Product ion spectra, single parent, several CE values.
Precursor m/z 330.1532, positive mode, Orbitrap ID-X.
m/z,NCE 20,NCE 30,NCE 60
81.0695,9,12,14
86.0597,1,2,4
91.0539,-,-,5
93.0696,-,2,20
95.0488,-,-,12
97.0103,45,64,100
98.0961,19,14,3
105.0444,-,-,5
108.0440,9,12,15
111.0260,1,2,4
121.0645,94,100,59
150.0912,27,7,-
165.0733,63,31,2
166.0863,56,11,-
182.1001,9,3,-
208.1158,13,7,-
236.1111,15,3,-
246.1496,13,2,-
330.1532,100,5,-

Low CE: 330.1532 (C19H24NO2S+) most intense. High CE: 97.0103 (C5H5S+) most intense.
By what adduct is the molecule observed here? [M+H]+
Exercise: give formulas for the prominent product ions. 246.1496 C15H20NO2+; 236.1111 C13H18NOS+; 208.1158 C12H18NS+; 166.0863 C9H12NO2+; 165.0733 C10H13S+; 150.0912 C9H12NO+; 121.0645 C8H9O+; 98.0961 C6H12N+
Write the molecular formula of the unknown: C19H23NO2S
Structure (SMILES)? CC(Oc1ccccc1)C(=O)NCC1(c2ccsc2)CCCC1
